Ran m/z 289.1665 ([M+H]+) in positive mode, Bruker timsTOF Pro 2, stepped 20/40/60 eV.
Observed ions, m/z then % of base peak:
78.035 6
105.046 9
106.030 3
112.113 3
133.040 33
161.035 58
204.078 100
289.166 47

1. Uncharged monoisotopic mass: 288.1586
2. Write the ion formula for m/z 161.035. C8H5N2O2+
3. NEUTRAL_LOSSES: C5H11N (piperidine) to 204.078
4. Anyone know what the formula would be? C15H20N4O2
5. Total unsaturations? 8
6. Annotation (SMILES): c12cc(C(=O)NCCN3CCCCC3)ccc1oc(N)n2
